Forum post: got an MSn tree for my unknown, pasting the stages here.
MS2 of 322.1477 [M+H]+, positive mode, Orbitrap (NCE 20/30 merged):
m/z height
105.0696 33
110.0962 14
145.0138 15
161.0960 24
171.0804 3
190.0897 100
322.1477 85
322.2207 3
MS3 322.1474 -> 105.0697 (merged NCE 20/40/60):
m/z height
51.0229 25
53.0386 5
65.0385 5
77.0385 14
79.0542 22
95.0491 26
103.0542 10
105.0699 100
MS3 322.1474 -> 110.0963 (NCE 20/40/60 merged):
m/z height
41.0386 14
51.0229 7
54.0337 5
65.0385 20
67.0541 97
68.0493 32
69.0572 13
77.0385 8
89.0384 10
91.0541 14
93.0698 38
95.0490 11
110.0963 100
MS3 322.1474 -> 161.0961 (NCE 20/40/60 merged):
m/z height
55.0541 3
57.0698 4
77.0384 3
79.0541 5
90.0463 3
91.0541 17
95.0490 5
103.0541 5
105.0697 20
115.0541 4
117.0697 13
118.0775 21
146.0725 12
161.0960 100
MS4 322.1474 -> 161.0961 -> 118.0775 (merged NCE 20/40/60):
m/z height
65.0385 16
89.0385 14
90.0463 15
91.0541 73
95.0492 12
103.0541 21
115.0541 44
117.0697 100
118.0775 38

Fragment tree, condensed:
C17H24NO3S+ -(C9H15NO3S)-> C8H9+
C17H24NO3S+ -(C10H12O3S)-> C7H12N+
Determine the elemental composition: C17H23NO3S. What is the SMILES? Cc1cccc(CC(=O)N2C3CCC2CC(S(C)(=O)=O)C3)c1.
